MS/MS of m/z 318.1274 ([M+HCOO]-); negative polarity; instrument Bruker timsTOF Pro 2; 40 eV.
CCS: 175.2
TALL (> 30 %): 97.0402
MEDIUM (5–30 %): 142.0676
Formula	C12H17F2N3O2
Fragments	142.0676 C7H9FNO-, 97.0402 C4H5N2O-
Rdbe	5
Smiles	Cc1noc(CCNC(=O)C2CCC(F)(F)CC2)n1
